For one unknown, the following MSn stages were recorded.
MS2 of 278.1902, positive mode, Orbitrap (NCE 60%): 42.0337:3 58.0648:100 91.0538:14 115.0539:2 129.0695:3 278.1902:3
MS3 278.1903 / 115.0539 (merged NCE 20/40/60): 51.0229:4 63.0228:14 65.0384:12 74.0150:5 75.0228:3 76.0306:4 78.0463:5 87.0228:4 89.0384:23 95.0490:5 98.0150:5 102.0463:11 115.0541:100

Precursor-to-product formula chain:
C20H24N+, minus C11H17N gives C9H7+
1. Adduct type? [M]+
2. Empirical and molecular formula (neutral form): C20H24N+
3. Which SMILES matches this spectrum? c1cccc(C(=C2CC[N+](C)(C)CC2)c2ccccc2)c1
4. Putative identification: Diphemanil
